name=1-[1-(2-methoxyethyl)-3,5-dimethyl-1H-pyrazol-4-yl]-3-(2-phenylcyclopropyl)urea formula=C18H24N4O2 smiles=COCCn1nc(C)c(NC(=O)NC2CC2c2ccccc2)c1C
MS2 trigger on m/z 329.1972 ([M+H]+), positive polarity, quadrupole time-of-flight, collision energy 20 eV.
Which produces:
+++ (> 30 %): 134.097 [C9H12N+],196.109 [C9H14N3O2+],329.198 [C18H25N4O2+]
++ (5–30 %): 117.071 [C9H9+]
+ (≤ 5 %): 164.083 [C8H10N3O+],225.135 [C10H17N4O2+]
